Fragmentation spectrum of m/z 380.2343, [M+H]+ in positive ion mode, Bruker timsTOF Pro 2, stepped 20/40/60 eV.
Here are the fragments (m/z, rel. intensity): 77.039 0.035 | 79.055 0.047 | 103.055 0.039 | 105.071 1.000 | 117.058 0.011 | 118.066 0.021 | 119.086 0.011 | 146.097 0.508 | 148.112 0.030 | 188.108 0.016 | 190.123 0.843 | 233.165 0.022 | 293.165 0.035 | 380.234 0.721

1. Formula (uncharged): C23H29N3O2
2. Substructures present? amide, secondary amine, tertiary amine, benzene ring, morpholine
3. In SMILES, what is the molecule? CC(NCc1ccccc1CN1CCOCC1)C(=O)N1CCc2ccccc21
